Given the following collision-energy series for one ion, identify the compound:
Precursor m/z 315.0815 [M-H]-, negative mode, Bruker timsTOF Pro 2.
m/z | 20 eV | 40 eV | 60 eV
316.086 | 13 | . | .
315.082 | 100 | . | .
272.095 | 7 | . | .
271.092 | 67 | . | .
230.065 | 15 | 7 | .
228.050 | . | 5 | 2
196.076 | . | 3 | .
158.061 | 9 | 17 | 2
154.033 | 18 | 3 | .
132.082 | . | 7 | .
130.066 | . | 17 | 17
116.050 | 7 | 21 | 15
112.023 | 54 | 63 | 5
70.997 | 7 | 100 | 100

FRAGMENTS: 271.092 C15H15N2OS-; 230.065 C13H12NOS-; 158.061 C10H8NO-; 154.033 C7H8NOS-; 130.066 C9H8N-; 116.050 C8H6N-; 112.023 C5H6NS-
FORMULA: C16H16N2O3S
SMILES: Cc1nc(C)c(C(=O)N2CC(CC(=O)O)c3ccccc32)s1
